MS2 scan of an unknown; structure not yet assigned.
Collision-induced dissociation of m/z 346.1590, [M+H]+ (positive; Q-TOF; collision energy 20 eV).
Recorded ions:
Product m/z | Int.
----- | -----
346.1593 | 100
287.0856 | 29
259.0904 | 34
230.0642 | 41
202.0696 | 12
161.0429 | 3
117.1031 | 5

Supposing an [M+H]+ ion, M works out to 346.1590 - 1.0073 = 345.1517 Da.
57 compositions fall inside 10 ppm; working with C18H23N3O2S (+1.8 ppm; RDBE 9).
Interpreting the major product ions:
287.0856 C15H15N2O2S+, loss of C3H9N
259.0904 C14H15N2OS+, loss of C4H9NO
230.0642 C13H12NOS+, loss of C5H12N2O
202.0696 C12H12NS+, loss of C6H12N2O2
117.1031 C5H13N2O+, loss of C13H11NOS
The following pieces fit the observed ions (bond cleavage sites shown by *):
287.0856 *C(=O)CNC(=O)Cc1sc(C)nc1-c1ccc(C)cc1
259.0904 *CNC(=O)Cc1sc(C)nc1-c1ccc(C)cc1
230.0642 *C(=O)Cc1sc(C)nc1-c1ccc(C)cc1
202.0696 *Cc1sc(C)nc1-c1ccc(C)cc1
These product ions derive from Cc1ccc(-c2nc(C)sc2CC(=O)NCC(=O)NC(C)C)cc1, molecular formula C18H23N3O2S.
